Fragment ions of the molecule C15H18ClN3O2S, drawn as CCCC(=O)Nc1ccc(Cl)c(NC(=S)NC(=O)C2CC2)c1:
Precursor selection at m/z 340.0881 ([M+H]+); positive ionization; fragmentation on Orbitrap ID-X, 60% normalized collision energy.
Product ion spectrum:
41.0386(9)
43.0542(9)
44.0131(16)
69.0333(41)
71.0490(13)
86.0599(17)
108.0680(6)
127.0181(17)
143.0369(16)
150.0244(20)
184.9933(100)
255.0352(14)
